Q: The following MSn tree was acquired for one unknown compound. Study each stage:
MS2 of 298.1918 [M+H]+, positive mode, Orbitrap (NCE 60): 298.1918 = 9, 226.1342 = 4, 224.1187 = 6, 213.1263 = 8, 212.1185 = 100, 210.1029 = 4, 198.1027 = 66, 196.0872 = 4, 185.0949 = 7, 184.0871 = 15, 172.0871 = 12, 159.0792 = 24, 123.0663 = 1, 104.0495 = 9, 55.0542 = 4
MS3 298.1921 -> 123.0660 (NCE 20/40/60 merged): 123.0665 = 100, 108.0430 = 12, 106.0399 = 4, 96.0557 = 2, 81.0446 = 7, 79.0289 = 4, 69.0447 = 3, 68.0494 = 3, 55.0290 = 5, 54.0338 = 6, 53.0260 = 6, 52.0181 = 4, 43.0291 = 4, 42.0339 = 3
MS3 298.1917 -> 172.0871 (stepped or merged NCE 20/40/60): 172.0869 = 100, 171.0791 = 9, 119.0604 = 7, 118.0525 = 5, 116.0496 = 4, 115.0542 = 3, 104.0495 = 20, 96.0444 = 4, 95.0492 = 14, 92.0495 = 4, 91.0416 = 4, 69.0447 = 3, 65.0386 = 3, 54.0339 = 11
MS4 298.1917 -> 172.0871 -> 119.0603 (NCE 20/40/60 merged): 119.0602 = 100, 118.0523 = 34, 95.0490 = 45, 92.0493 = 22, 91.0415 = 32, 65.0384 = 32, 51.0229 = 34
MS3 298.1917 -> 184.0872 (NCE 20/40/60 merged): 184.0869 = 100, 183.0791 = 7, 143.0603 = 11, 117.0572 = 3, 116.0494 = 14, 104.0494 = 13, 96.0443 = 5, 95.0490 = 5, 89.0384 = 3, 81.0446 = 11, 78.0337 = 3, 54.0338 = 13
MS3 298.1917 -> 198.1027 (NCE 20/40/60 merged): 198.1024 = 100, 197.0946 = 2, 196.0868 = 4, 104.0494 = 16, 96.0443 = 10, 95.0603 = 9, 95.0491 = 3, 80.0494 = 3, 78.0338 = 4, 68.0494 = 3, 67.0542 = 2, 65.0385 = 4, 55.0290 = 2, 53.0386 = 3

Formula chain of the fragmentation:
C18H24N3O+ -(C8H14O)-> C10H10N3+ -(C3H3N)-> C7H7N2+
C18H24N3O+ -(C7H14O)-> C11H10N3+
C18H24N3O+ -(C6H12O)-> C12H12N3+
Q: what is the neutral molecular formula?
C18H23N3O
SMILES:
c1ccccc1-c1nnc2n1CCCCC2C1CCOCC1
